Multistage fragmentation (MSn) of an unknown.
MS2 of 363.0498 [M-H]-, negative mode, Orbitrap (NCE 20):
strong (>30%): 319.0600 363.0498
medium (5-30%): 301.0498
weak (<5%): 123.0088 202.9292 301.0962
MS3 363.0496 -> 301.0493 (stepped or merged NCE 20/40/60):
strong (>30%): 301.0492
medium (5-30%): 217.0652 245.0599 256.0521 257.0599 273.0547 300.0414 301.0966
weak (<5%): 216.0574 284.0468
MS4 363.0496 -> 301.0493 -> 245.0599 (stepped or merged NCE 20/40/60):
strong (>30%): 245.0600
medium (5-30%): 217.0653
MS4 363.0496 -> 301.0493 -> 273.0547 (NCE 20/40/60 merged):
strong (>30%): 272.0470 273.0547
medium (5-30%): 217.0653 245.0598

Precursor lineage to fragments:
C20H11O7- -(CH2O3)-> C19H9O4- -(C2O2)-> C17H9O2-
C20H11O7- -(CH2O3)-> C19H9O4- -(CO)-> C18H9O3-
- What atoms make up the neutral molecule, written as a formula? C20H12O7
- Deduced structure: O=C1OC2(c3ccccc31)c1ccc(O)c(O)c1Oc1c2ccc(O)c1O
- Compound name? Gallein
